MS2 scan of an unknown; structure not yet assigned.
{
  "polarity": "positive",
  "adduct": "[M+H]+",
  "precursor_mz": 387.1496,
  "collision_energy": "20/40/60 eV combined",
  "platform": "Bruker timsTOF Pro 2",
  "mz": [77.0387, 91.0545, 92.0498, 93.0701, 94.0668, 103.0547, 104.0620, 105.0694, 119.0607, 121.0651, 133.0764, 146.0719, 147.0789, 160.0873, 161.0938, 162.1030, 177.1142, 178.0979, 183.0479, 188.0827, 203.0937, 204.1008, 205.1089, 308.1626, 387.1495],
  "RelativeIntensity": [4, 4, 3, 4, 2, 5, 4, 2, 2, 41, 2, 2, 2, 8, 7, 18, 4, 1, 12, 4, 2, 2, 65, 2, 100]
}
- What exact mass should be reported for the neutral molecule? 386.1413
- Precursor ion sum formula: C19H23N4O3S+
- What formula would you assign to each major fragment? 205.1089 C10H13N4O+; 183.0479 C9H11O2S+; 162.1030 C9H12N3+; 160.0873 C9H10N3+; 103.0547 C8H7+
- Annotation, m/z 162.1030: C9H12N3+
- What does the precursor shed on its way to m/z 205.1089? C9H10O2S
- Substructure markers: 91.0545 = benzyl/tropylium; 77.0387 = phenyl
- Formula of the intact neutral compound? C19H22N4O3S
- What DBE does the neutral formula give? 11
- Annotated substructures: amide; benzene ring; pyridine; pyrazole
- Proposed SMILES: Cc1cc(C(=O)NC(C)c2ccc(S(C)(=O)=O)cc2)c2c(C)nn(C)c2n1
